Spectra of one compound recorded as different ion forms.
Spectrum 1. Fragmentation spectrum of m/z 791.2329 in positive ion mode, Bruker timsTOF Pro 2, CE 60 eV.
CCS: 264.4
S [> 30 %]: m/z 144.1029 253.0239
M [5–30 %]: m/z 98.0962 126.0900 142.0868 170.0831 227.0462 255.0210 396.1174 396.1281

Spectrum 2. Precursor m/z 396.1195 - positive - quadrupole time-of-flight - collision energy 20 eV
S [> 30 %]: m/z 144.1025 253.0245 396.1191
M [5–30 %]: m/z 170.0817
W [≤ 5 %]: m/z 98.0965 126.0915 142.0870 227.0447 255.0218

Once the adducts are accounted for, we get 395.1128 from 791.2329 as [2M+H]+, 395.1122 from 396.1195 as [M+H]+.
From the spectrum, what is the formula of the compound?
C18H19F2N3O3S
Can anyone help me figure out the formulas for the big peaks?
from the [M+H]+ precursor, 253.0245 C11H7F2N2OS+, 227.0447 C10H9F2N2S+, 170.0817 C8H12NO3+, 144.1025 C7H14NO2+, 126.0915 C7H12NO+
Give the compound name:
1-({5-[(3,4-difluorophenyl)methyl]-1,3-thiazol-2-yl}carbamoyl)-3-methylpiperidine-4-carboxylic acid
Which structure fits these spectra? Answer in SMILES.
O=C(Nc1ncc(Cc2ccc(F)c(F)c2)s1)N1CCC(C(=O)O)C(C)C1
